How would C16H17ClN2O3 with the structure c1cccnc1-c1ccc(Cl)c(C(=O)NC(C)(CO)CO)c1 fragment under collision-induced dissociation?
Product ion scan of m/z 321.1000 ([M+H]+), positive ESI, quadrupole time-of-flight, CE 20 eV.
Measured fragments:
88.0766 ... 8 (C4H10NO+)
188.0265 ... 3 (C11H7ClN+)
215.0379 ... 2 (C12H8ClN2+)
216.0216 ... 100 (C12H7ClNO+)
233.0480 ... 12 (C12H10ClN2O+)
234.0322 ... 27
303.0899 ... 24 (C16H16ClN2O2+)
321.1005 ... 20 (C16H18ClN2O3+)
